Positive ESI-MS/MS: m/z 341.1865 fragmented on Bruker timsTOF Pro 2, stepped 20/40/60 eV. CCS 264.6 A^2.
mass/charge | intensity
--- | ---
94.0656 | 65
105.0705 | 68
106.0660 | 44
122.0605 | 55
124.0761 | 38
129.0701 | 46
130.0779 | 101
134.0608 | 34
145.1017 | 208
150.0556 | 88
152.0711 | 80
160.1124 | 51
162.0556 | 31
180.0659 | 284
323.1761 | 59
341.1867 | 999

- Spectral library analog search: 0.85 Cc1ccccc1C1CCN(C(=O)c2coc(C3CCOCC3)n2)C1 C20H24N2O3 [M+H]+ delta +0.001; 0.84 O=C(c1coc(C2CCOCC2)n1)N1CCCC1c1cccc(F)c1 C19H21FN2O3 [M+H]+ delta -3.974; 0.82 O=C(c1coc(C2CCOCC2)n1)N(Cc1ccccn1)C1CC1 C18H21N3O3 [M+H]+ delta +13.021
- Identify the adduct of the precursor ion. [M+H]+
- Which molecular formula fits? C20H24N2O3
- Substructure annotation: amide, benzene ring
- Which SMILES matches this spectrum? Cc1cc(C)c2c(c1)CCN(C(=O)c1coc(C3CCOCC3)n1)C2
